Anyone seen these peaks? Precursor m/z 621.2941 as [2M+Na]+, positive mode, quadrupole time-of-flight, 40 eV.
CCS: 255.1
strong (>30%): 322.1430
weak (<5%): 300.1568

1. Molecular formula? C18H21NO3
